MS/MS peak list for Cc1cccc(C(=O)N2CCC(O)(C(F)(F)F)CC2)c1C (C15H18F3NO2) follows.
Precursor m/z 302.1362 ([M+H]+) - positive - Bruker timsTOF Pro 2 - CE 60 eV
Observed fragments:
MZ,int
75.0239,3
77.0205,11
77.0396,36
79.0552,31
83.0304,4
85.0454,4
95.0298,16
103.0549,28
105.0706,100
115.0361,31
125.0212,2
133.0654,13
